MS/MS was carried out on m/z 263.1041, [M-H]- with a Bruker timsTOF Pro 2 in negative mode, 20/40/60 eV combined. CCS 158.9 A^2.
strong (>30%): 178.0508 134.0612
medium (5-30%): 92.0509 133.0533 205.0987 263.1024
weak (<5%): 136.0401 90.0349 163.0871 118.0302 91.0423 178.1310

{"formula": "C13H16N2O4", "smiles": "CCNC(=O)COC(=O)c1cccc(NC(C)=O)c1"}
